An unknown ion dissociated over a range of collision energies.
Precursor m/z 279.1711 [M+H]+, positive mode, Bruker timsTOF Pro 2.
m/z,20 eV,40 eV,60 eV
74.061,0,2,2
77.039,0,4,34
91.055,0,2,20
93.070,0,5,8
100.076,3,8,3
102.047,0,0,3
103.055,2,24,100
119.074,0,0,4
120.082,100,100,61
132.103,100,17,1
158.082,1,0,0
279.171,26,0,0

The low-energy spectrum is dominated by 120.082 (C8H10N+), the high-energy spectrum by 103.055 (C8H7+).
Identify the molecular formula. C15H22N2O3
Suggested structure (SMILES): COCC1CN(C(=O)C(N)Cc2ccccc2)CCO1
